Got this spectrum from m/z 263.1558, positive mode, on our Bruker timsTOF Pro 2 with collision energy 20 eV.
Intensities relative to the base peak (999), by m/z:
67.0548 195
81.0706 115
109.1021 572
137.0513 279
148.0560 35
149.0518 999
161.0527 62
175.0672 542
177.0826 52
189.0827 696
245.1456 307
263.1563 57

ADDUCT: [M+H]+
FORMULA: C15H19FN2O
SMILES: N(CC1(C(O)C(C)C)CC1)c1ccc(C#N)cc1F
